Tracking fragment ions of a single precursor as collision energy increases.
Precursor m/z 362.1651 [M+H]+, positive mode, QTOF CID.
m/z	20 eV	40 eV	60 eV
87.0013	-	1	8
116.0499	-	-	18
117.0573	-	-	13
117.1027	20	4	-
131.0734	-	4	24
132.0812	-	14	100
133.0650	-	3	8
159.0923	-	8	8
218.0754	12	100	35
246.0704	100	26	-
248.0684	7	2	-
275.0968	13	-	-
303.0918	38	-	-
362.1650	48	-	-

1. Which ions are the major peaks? 303.0918 C14H15N4O2S+, 275.0968 C13H15N4OS+, 246.0704 C12H12N3OS+, 218.0754 C11H12N3S+, 117.1027 C5H13N2O+
2. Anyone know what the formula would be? C17H23N5O2S
3. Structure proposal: CCc1ccc(-c2nc(SCC(=O)NCC(=O)NC(C)C)n[nH]2)cc1
